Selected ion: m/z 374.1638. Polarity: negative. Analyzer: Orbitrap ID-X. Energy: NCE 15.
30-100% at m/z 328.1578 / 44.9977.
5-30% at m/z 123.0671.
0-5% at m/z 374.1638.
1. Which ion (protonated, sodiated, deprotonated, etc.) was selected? [M+HCOO]-
2. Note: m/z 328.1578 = C17H19FN5O-
3. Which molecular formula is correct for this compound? C17H20FN5O
4. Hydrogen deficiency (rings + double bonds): 10
5. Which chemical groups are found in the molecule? urea; benzene ring; aryl fluoride
6. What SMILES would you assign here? O=C(NCC1(Cc2ccc(F)cc2)CC1)N1CCn2ncnc2C1
7. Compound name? N-({1-[(4-fluorophenyl)methyl]cyclopropyl}methyl)-5H,6H,7H,8H-[1,2,4]triazolo[1,5-a]pyrazine-7-carboxamide
